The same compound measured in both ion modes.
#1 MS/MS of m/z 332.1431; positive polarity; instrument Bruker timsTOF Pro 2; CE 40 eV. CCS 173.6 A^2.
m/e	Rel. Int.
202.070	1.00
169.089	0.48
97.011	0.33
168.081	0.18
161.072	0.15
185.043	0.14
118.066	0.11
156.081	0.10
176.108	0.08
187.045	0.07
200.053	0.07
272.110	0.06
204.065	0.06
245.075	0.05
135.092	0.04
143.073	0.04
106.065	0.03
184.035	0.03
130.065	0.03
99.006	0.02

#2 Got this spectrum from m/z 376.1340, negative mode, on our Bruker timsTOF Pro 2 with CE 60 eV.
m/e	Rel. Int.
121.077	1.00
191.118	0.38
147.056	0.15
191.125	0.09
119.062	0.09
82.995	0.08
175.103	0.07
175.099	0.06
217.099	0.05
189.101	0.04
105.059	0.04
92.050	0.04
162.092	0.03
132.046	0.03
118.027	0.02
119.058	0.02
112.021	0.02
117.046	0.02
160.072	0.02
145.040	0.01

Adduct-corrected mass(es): 331.1358 from 332.1431 as [M+H]+, 331.1358 from 376.1340 as [M+HCOO]-.
Anyone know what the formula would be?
C17H21N3O2S
Determine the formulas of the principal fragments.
from the [M+HCOO]- precursor, 191.118 C11H15N2O-; 147.056 C8H7N2O-; 121.077 C7H9N2-; 119.062 C7H7N2-; 82.995 C4H3S-
Predicted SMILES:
CCCC(=O)Nc1cccc(CNC(=O)NCc2cccs2)c1
